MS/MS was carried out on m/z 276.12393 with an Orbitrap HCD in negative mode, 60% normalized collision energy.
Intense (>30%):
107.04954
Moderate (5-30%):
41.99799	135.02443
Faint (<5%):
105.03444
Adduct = [M-H]-
Candidate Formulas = C15H19NO4 (-0.7 ppm), C16H20FNS (+4.2 ppm), C8H16F5N5 (-5.0 ppm); 10 CHNOPSFCl formulas within 5 ppm
Formula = C15H19NO4
Precursor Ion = C15H18NO4-
Fragments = 107.04954 C7H7O-; 105.03444 C7H5O-; 41.99799 CNO-
Smiles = CC1CCC(C(=O)O)CN1C(=O)OCc1ccccc1
